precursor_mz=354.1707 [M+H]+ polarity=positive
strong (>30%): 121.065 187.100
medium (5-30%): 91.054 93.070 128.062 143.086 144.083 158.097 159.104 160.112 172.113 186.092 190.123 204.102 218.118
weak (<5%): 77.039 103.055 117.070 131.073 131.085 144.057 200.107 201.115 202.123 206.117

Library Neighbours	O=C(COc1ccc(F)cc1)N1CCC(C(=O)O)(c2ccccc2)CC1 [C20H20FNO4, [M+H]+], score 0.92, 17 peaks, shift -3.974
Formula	C21H23NO4
Groups	carboxylic acid; amide; benzene ring; piperidine
Smiles	Cc1ccc(OCC(=O)N2CCC(C(=O)O)(c3ccccc3)CC2)cc1
Instrument	Bruker timsTOF Pro 2
Collision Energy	40 eV
Ccs	191.2
